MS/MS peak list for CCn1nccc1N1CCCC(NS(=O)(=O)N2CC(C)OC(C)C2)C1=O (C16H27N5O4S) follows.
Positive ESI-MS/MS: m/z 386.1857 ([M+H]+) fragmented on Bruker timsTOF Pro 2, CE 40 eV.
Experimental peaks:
70.065 33 C4H8N+
84.056 29
98.097 49 C6H12N+
112.088 75 C5H10N3+
113.072 32 C5H9N2O+
116.108 132 C6H14NO+
124.088 55 C6H10N3+
136.088 91 C7H10N3+
151.099 132 C7H11N4+
162.103 29 C9H12N3+
163.099 73 C8H11N4+
164.119 58 C9H14N3+
179.093 45 C8H11N4O+
179.130 87 C9H15N4+
207.125 108 C10H15N4O+
215.059 31 C7H11N4O2S+
243.055 164 C8H11N4O3S+
243.091 164 C9H15N4O2S+
271.086 999 C10H15N4O3S+
273.084 76
Collision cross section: 191.4
